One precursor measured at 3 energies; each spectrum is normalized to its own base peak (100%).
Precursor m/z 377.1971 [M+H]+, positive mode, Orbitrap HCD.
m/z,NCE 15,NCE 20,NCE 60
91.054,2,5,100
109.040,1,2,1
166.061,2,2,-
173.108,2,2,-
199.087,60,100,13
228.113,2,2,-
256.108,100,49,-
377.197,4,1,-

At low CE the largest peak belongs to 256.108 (C14H14N3O2+); by high CE, 91.054 (C7H7+) is largest.
Question: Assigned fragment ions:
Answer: 256.108 C14H14N3O2+; 199.087 C12H11N2O+; 91.054 C7H7+
Question: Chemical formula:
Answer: C22H24N4O2
Question: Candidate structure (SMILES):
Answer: Cc1cccc(C)c1NC(=O)CNC(=O)c1cnn(Cc2ccccc2)c1C
